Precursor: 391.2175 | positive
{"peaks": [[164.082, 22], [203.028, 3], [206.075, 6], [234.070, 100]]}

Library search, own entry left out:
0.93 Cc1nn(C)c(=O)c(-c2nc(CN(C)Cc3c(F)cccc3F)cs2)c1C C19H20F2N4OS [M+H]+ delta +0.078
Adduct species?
[M+H]+
Uncharged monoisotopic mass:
390.2089
Candidate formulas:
C16H33ClF2N2O4 (+1.4 ppm), C14H32F2N4O4S (-2.6 ppm), C20H30N4O2S (+3.3 ppm); 69 CHNOPSFCl formulas within 10 ppm
Provide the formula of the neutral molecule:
C20H30N4O2S
Determine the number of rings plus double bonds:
8
Moieties:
methoxy, tertiary amine, pyrrolidine, thiazole
In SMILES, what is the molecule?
CCCC1(COC)CCCN1Cc1csc(-c2c(C)c(C)nn(C)c2=O)n1
MS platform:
Bruker timsTOF Pro 2
Energy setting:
40 eV
CCS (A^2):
193.5
